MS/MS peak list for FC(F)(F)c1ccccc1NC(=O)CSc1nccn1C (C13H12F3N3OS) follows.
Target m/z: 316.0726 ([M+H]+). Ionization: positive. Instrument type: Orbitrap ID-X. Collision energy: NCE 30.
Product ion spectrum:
strong (>30%): 127.0323 155.0272
medium (5-30%): 256.0539 316.0725
weak (<5%): 113.0168 276.0603 298.0622
